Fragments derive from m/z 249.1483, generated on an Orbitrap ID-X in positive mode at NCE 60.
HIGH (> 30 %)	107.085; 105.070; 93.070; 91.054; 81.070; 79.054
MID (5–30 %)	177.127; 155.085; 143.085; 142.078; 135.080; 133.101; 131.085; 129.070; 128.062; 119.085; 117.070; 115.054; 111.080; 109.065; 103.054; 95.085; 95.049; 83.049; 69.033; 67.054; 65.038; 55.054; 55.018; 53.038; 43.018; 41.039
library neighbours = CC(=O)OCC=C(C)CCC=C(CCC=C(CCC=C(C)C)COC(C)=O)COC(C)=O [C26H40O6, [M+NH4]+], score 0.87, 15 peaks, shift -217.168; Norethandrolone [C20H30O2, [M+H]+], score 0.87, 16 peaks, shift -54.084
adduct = [M+H]+
formula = C15H20O3
fragments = 119.085 C9H11+; 107.085 C8H11+; 105.070 C8H9+; 93.070 C7H9+; 91.054 C7H7+; 81.070 C6H9+; 79.054 C6H7+; 67.054 C5H7+
class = Sesquiterpenoids
smiles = C=C(C(=O)O)C1CCC(C)C2CC(=O)C(C)=C2C1
name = Rupestonic acid
main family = Asteraceae
